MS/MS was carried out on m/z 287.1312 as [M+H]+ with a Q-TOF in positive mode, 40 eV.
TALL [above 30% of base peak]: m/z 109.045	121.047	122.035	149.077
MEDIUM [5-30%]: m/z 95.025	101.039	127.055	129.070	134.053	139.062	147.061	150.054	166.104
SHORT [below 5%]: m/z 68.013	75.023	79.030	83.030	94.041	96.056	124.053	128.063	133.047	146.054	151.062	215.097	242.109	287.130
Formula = C15H15FN4O
Smiles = Nc1ncncc1C(=O)NCC1(c2cccc(F)c2)CC1
